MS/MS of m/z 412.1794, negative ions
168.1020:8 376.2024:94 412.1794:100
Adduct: [M+Cl]-
Neutral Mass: 377.2103
Candidate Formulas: C23H27N3O2 (-0.9 ppm), C10H26F3N9O3 (-2.8 ppm), C16H24FN9O (+3.2 ppm); 22 CHNOPSFCl formulas within 5 ppm
Formula: C23H27N3O2
Fragments: 376.2024 C23H26N3O2-, 168.1020 C9H14NO2-
Groups: amide, alcohol, benzene ring, imidazole
Smiles: n1cn(C(C(=O)NC2CCCCCC2CO)c2ccccc2)c2ccccc12
Instrument: Orbitrap ID-X
Collision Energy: NCE 15%
